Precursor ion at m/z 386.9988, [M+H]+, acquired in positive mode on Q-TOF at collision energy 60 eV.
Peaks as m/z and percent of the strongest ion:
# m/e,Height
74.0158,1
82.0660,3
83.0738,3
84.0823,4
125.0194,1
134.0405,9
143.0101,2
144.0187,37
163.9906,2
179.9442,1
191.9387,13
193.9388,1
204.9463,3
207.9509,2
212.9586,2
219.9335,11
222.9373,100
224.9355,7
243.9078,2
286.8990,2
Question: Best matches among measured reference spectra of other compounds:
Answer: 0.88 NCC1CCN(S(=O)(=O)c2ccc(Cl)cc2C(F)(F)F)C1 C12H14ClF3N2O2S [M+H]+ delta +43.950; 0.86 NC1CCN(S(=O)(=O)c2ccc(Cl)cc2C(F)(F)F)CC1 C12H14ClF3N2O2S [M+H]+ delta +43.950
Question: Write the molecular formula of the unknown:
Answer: C12H14BrF3N2O2S
Question: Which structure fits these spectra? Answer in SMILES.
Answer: NCC1CCCN1S(=O)(=O)c1ccc(Br)cc1C(F)(F)F
